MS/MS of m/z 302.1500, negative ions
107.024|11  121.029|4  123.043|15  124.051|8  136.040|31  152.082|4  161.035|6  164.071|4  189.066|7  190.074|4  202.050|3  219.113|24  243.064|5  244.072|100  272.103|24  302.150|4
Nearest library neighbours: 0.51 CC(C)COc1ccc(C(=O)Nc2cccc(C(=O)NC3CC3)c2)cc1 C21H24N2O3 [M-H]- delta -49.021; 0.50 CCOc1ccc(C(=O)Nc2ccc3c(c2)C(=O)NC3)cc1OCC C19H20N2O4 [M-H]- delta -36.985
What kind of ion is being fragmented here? [M-H]-
Formula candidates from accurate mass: C14H23F2N3S (-2.6 ppm), C16H21N3O3 (-3.3 ppm), C8H23ClFN7O2 (-4.3 ppm); 11 CHNOPSFCl formulas within 5 ppm
Molecular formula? C16H21N3O3
Unsaturation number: 8
Structure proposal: CCOc1ccc(CNc2nc(=O)cc(C)[nH]2)cc1OCC
Instrument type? Orbitrap ID-X
Which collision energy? 45% (normalized)
